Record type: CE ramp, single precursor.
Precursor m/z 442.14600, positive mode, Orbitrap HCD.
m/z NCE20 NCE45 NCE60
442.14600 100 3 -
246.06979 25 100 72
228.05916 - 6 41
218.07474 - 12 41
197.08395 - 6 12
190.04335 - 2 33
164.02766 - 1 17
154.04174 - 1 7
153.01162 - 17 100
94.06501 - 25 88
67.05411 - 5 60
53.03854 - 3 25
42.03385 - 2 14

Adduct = [M+H]+
Formula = C22H24ClN5OS
Smiles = c1ccc(Cl)cc1N1CCN(C(=O)C2CCCN(c3nc4cccnc4s3)C2)CC1
Name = 1-(3-CHLOROPHENYL)-4-(1-{[1,3]THIAZOLO[5,4-B]PYRIDIN-2-YL}PIPERIDINE-3-CARBONYL)PIPERAZINE
